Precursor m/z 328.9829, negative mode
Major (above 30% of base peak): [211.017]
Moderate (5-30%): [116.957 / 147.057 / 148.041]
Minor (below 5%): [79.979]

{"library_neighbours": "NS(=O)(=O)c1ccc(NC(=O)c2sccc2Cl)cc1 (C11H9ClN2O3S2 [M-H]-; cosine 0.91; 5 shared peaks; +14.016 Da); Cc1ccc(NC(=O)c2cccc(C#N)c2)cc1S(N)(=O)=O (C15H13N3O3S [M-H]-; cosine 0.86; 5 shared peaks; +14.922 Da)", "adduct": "[M-H]-", "neutral_mass": "329.9900", "formula": "C12H11ClN2O3S2", "precursor_ion": "C12H10ClN2O3S2-", "rdbe": "8", "groups": "amide, sulfonamide, benzene ring, thiophene, aryl chloride", "smiles": "Cc1ccc(NC(=O)c2sccc2Cl)cc1S(N)(=O)=O", "instrument": "Bruker timsTOF Pro 2", "collision_energy": "stepped 20/40/60 eV", "ccs": "189.9"}
